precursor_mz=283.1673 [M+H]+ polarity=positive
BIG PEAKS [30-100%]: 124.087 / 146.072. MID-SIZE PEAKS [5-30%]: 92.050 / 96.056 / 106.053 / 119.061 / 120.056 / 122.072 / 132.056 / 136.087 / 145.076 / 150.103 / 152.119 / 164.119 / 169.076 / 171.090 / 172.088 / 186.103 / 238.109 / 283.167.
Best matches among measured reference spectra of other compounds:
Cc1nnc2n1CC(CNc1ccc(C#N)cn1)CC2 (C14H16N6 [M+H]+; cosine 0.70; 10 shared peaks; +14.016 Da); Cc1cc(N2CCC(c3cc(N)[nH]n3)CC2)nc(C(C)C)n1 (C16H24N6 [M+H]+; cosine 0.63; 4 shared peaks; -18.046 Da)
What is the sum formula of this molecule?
C15H18N6
Annotate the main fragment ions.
152.119 C8H14N3+; 146.072 C8H8N3+; 124.087 C6H10N3+
Which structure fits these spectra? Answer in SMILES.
C1C(c2nncn2CC)CCCN1c1cccnc1C#N
Which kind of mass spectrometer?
Bruker timsTOF Pro 2
Which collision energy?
40 eV
Collision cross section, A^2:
163.7
